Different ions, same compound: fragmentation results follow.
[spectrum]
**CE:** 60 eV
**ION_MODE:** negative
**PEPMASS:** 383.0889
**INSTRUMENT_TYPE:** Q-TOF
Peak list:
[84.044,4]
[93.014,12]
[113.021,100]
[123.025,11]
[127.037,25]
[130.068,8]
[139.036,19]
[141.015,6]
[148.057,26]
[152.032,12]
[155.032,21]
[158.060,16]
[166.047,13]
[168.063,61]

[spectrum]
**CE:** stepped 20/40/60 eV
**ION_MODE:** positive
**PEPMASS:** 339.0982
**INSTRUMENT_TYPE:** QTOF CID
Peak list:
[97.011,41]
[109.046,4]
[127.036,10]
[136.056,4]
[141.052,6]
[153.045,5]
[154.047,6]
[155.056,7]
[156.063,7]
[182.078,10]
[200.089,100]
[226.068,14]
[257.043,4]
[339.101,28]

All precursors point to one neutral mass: 338.0907 from 383.0889 as [M+HCOO]-; 338.0909 from 339.0982 as [M+H]+.
So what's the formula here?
C16H16F2N2O2S
Assign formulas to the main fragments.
from the [M+HCOO]- precursor, 168.063 C9H8F2N-, 155.032 C8H5F2O-, 148.057 C9H7FN-, 127.037 C7H5F2-, 113.021 C6H3F2-
SMILES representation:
O=C(NCc1ccsc1)N1CCOC(c2ccc(F)c(F)c2)C1
